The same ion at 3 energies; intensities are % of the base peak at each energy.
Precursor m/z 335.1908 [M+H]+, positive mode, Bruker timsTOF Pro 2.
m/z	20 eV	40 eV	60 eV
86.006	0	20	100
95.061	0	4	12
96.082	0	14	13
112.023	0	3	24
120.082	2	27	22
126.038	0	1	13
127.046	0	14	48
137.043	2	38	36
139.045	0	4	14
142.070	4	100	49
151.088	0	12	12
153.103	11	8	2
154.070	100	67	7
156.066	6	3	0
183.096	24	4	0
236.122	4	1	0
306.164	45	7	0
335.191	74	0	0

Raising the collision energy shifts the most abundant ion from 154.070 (C8H12NS+) to 86.006 (C3H4NS+).
Q: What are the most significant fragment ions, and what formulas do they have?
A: 306.164 C16H24N3OS+; 183.096 C9H15N2S+; 154.070 C8H12NS+; 153.103 C8H13N2O+; 151.088 C8H11N2O+; 142.070 C7H12NS+; 139.045 C7H9NS+; 137.043 C8H9S+
Q: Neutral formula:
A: C17H26N4OS
Q: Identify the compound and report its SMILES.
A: Cn1nccc1C1OCCC1CNCc1cnc(C(C)(C)C)s1
